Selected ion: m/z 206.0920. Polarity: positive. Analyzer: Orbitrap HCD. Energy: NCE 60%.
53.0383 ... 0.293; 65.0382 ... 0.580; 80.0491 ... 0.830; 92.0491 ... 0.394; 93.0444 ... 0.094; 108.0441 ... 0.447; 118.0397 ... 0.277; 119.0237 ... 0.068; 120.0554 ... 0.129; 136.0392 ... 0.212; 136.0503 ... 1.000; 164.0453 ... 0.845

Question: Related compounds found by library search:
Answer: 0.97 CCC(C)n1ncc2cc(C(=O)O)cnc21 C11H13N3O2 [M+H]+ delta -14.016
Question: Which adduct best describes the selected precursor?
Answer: [M+H]+
Question: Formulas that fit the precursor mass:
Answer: C10H11N3O2 (-2.0 ppm), C5H12ClN7 (+2.2 ppm), C5H11F4N3O (+4.4 ppm)
Question: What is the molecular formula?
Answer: C10H11N3O2
Question: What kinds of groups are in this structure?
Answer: carboxylic acid; pyridine; pyrazole
Question: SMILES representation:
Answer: CC(C)n1ncc2cc(C(=O)O)cnc21
